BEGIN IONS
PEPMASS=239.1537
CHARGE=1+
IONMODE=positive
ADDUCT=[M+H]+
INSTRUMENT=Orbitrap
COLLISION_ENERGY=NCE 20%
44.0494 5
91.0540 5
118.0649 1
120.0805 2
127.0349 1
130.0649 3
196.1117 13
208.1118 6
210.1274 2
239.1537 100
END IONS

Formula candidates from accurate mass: C8H22N4O2S (+0.3 ppm), C6H16F2N8 (-0.7 ppm), C16H18N2 (-2.4 ppm). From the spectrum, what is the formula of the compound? C16H18N2. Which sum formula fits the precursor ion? C16H19N2+. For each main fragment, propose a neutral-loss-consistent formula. 208.1118 C15H14N+, 196.1117 C14H14N+, 44.0494 C2H6N+. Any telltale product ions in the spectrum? 91.0540 = benzyl/tropylium. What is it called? Nomifensine. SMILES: CN1Cc2c(N)cccc2C(c2ccccc2)C1.
